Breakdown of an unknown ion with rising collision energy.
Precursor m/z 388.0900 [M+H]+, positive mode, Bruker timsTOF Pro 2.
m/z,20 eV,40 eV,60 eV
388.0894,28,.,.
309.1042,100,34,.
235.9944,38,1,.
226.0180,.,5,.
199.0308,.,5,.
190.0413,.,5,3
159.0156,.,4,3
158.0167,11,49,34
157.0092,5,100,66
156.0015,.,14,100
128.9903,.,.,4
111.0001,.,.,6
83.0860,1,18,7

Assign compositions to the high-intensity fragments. 235.9944 C8H8ClFNO2S+, 158.0167 C7H6ClFN+, 156.0015 C7H4ClFN+, 83.0860 C6H11+. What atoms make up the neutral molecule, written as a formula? C16H19ClFN3O3S. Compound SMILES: CS(=O)(=O)N(Cc1noc(C2CCCCC2)n1)c1ccc(Cl)cc1F. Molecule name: N-(4-chloro-2-fluorophenyl)-N-[(5-cyclohexyl-1,2,4-oxadiazol-3-yl)methyl]methanesulfonamide.
